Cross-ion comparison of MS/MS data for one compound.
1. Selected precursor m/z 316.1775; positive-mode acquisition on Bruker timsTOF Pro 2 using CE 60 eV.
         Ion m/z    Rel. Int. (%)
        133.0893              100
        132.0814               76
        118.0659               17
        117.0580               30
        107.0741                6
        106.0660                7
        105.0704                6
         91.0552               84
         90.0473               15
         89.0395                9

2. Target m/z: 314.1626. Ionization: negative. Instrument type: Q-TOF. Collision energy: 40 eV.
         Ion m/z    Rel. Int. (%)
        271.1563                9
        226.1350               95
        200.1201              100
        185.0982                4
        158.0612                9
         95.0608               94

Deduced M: 315.1702 from 316.1775 as [M+H]+; 315.1699 from 314.1626 as [M-H]-.
Which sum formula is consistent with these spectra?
C16H21N5O2
Which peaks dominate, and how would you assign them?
from the [M-H]- precursor, 271.1563 C15H19N4O-, 226.1350 C14H16N3-, 200.1201 C12H14N3-, 158.0612 C10H8NO-, 95.0608 C5H7N2-
Annotation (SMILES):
Cc1cc(C)n(Cc2cccc(NC(C)C(=O)NC(N)=O)c2)n1
